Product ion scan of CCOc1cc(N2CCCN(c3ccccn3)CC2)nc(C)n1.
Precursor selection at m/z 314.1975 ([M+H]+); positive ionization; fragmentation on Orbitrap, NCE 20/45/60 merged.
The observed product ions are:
59.0602 ... 5%; 96.0441 ... 10%; 107.0601 ... 55%; 123.0550 ... 4%; 123.0916 ... 7%; 125.0707 ... 17%; 133.0759 ... 18%; 135.0915 ... 72%; 138.0661 ... 14%; 161.1072 ... 11%; 164.0818 ... 12%; 166.0974 ... 38%; 188.1070 ... 5%; 192.1131 ... 7%; 194.1287 ... 13%; 314.1973 ... 100%
